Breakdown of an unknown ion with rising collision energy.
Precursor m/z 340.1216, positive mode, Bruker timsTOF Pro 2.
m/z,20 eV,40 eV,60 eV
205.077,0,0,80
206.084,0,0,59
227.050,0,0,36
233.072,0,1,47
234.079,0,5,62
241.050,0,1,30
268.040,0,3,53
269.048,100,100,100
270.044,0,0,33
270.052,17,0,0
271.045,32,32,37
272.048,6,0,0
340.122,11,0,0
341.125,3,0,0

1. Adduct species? [M+H]+
2. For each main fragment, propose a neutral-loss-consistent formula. 269.048 C15H10ClN2O+; 268.040 C15H9ClN2O+; 233.072 C15H9N2O+; 206.084 C14H10N2+; 205.077 C14H9N2+
3. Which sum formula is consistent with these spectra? C19H18ClN3O
4. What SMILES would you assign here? N#Cc1ccccc1CNc1ccc(Cl)cc1C(=O)N1CCCC1
